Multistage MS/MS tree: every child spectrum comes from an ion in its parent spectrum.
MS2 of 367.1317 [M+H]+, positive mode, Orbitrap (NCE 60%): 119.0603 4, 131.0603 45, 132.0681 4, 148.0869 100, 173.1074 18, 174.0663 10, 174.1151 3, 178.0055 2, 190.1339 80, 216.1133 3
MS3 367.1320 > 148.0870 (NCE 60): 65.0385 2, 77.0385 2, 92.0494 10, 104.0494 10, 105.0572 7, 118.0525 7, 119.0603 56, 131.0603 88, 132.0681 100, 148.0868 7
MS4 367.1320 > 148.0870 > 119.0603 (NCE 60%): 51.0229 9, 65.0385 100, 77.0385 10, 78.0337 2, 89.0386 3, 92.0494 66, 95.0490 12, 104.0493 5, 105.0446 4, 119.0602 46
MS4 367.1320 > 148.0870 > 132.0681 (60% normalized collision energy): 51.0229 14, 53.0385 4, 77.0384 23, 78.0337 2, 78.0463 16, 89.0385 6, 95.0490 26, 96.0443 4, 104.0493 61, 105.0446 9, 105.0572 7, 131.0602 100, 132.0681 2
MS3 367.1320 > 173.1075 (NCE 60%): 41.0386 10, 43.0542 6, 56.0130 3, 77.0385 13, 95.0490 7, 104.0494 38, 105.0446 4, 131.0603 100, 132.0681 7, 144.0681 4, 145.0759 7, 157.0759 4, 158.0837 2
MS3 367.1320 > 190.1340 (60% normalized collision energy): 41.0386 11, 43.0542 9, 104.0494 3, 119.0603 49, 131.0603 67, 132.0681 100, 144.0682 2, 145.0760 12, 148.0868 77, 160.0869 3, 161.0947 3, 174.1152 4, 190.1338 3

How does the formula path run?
C20H20ClN4O+ -(C12H10ClNO)-> C8H10N3+ -(CH3N)-> C7H7N2+
C20H20ClN4O+ -(C12H10ClNO)-> C8H10N3+ -(H2N)-> C8H8N2+
C20H20ClN4O+ -(C9H7ClN2O)-> C11H13N2+
C20H20ClN4O+ -(C9H4ClNO)-> C11H16N3+
Question: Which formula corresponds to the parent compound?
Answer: C20H19ClN4O
Question: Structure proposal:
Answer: CCCn1cnc2cc(CNC(=O)c3cc4cc(Cl)ccc4[nH]3)ccc21
Question: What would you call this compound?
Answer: 5-CHLORO-N-[(1-PROPYL-1H-1,3-BENZODIAZOL-5-YL)METHYL]-1H-INDOLE-2-CARBOXAMIDE
